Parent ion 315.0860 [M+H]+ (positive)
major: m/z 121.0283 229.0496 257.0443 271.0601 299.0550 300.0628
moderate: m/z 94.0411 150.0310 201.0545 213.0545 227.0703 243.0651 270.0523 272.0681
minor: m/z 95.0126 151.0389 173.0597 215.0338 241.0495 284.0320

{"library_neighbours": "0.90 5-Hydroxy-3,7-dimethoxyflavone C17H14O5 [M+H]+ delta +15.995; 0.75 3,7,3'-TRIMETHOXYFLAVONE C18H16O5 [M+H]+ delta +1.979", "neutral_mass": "314.0790", "candidate_formulas": "C17H14O6 (-1.0 ppm), C12H23ClO3S2 (+3.2 ppm), C11H23O4PS2 (+3.8 ppm); 36 CHNOPSFCl formulas within 5 ppm", "formula": "C17H14O6", "np_class": "Shikimates and Phenylpropanoids / Flavonoids", "groups": "phenol, methoxy, benzene ring", "smiles": "COc1cc(O)c2c(=O)c(OC)c(-c3ccc(O)cc3)oc2c1", "name": "Kumatakenin", "reported_from": "Glycyrrhiza glabra, Chiliadenus iphionoides, Glycyrrhiza aspera, among others", "instrument": "Orbitrap ID-X", "collision_energy": "NCE 60"}
